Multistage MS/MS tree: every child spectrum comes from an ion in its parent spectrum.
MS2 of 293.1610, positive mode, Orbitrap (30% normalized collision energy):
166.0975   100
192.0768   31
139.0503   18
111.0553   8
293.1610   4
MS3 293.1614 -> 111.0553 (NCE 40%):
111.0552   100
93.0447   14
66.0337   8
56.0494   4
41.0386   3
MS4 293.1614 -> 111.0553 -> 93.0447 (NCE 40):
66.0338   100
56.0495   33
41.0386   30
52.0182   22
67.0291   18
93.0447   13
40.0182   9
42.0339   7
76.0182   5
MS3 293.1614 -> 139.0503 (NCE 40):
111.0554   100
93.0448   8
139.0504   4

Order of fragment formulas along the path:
C14H21N4O3+ -(C9H14N2O2)-> C5H7N2O+ -(H2O)-> C5H5N2+
Identify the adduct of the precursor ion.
[M+H]+
Provide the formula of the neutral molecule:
C14H20N4O3
Resolved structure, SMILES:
CN(C)C(=O)c1cc(NC(=O)NC2(C)CCOC2)ccn1
